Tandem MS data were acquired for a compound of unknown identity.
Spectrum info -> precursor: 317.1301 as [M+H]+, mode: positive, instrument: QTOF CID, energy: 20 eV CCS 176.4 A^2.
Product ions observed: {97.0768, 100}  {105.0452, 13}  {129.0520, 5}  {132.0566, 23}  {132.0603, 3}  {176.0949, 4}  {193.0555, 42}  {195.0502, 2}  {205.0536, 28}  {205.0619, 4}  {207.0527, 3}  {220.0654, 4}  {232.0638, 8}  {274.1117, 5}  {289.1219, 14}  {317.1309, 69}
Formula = C13H16N8S
Smiles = Cn1c(SCc2nnnn2CCC)nnc1-c1cccnc1
